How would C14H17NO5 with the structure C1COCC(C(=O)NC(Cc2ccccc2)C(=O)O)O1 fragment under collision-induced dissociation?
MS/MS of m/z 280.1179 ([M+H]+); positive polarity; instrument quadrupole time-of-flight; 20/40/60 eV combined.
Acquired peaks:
0-5%: 93.071 91.055 77.040
5-30%: 166.087 103.055 87.045
30-100%: 234.113 120.081
CCS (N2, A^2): 159.4
